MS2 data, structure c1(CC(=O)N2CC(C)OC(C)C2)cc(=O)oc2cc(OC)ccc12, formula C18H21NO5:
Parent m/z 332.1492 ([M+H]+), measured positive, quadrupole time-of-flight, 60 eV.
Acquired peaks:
mzs: [77.039,84.044,89.039,91.055,98.097,102.047,103.055,115.056,118.042,121.066,130.043,133.066,145.065,146.037,150.044,151.040,161.061,174.033,217.049]
intensities: [11,22,7,8,24,50,7,11,42,13,13,16,24,24,61,15,100,13,15]
CCS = 183.7
